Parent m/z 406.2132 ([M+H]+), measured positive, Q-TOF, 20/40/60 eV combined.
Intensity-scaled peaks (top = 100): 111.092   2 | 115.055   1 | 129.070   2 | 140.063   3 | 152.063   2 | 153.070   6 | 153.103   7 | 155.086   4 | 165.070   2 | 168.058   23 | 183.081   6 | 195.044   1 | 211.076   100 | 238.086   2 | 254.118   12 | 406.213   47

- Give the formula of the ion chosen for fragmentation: C24H28N3O3+
- m/z 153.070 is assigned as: C12H9+
- Neutral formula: C24H27N3O3
- Translate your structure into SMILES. n1c(C)c(C2COCCN2C(=O)c2ccc(OC)c(-c3ccccc3)c2)c(C)n1C
